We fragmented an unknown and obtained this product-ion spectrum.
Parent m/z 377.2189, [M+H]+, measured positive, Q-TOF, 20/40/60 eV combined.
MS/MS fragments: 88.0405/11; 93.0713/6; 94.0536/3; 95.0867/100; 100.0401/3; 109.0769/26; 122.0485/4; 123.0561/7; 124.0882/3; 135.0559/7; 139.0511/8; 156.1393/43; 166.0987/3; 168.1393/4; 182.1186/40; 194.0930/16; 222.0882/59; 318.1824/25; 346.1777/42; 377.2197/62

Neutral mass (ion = [M+H]+): 377.2189 - 1.0073 = 376.2116 Da.
44 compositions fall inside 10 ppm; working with C19H28N4O4 (+1.5 ppm; RDBE 8).
Fragment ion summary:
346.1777 C18H24N3O4+, loss of methylamine (CH5N)
318.1824 C17H24N3O3+, loss of C2H5NO
222.0882 C10H12N3O3+, loss of C9H17NO
194.0930 C9H12N3O2+, loss of C10H17NO2
182.1186 C10H16NO2+, loss of C9H13N3O2
156.1393 C9H18NO+, loss of C10H11N3O3
109.0769 C6H9N2+, loss of C13H20N2O4
95.0867 C7H11+, loss of C12H18N4O4
88.0405 C3H6NO2+, loss of C16H23N3O2
Fragments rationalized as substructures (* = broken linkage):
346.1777 *C(=O)COC(C(=O)N1CCOCC2(CCCC2)C1)C(*)c1cnn(C)c1
318.1824 *COC(C(=O)N1CCOCC2(CCCC2)C1)C(*)c1cnn(C)c1
222.0882 *C(=O)C1OCC(=O)N(C)C1c1cnn(C)c1
194.0930 *C1OCC(=O)N(C)C1c1cnn(C)c1
The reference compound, CN1C(=O)COC(C(=O)N2CCOCC3(CCCC3)C2)C1c1cnn(C)c1, has the formula C19H28N4O4.
